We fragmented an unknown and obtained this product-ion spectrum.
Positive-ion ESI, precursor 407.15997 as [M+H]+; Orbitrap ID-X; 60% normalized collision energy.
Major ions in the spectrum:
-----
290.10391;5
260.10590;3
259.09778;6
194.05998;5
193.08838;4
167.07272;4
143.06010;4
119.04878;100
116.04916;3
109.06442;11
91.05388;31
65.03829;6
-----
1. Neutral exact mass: 406.1542
2. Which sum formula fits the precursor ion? C24H19N6O+
3. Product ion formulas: 194.05998 C13H8NO+; 119.04878 C8H7O+; 91.05388 C7H7+
4. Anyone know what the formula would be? C24H18N6O
5. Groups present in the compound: amide; benzene ring; pyridine
6. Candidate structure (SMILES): Cc1ccccc1C(=O)Nc1ccc(-c2ccc3nnc(-c4ccccn4)n3n2)cc1
